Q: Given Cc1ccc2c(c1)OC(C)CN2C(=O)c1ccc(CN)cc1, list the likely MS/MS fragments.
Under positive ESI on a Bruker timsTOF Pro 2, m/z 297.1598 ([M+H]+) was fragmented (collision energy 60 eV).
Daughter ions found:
strong (>30%): 89.040 105.034
medium (5-30%): 77.040 79.055 106.066 116.051 134.061
weak (<5%): 91.055 147.068
CCS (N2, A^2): 171.7
